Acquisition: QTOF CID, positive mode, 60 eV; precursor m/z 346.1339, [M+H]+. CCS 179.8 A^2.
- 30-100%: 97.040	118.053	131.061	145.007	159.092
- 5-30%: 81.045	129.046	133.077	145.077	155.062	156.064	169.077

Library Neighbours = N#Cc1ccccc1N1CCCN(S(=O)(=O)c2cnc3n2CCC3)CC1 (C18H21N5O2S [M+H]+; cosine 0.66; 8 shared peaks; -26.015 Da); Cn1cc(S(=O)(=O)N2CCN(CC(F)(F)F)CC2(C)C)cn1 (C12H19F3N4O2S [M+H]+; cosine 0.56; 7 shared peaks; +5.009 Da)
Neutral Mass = 345.1259
Formula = C16H19N5O2S
Precursor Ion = C16H20N5O2S+
Fragments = 159.092 C10H11N2+; 145.077 C9H9N2+; 145.007 C4H5N2O2S+; 131.061 C8H7N2+; 118.053 C7H6N2+
Rdbe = 10
Smiles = CN(c1cccc(C#N)c1)C1CCN(S(=O)(=O)c2ccnn2C)C1
